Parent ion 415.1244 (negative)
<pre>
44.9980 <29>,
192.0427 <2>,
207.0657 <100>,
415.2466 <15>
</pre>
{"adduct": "[M+HCOO]-", "neutral_mass": "370.1264", "formula": "C17H22O9", "instrument": "Orbitrap ID-X", "collision_energy": "NCE 20"}
